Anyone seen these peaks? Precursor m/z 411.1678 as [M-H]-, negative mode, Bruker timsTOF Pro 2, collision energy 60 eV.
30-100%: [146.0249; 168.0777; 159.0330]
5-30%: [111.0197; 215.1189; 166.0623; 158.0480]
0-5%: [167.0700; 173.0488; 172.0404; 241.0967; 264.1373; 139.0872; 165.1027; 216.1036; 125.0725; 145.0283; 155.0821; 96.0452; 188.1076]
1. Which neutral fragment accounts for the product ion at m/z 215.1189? C8H8N2O4
2. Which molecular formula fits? C21H24N4O5
3. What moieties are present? amide; imide; urea; benzene ring; piperidine
4. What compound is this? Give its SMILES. CC(C)CC(C(=O)N1CCC2(CC1)NC(=O)NC2=O)N1C(=O)c2ccccc2C1=O
5. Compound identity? 8-[2-(1,3-dioxo-2,3-dihydro-1H-isoindol-2-yl)-4-methylpentanoyl]-1,3,8-triazaspiro[4.5]decane-2,4-dione
